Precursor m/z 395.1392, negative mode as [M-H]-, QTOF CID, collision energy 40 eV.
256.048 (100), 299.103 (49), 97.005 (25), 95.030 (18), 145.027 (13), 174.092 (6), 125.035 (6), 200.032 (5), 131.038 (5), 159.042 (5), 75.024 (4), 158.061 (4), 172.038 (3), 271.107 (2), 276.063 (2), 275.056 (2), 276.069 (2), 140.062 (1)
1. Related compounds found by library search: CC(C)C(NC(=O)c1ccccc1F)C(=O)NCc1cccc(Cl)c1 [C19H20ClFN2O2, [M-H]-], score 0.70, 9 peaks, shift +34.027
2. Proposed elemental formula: C20H20F4N2O2
3. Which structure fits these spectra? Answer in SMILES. CC(C)C(NC(=O)c1ccccc1F)C(=O)NCc1cccc(C(F)(F)F)c1
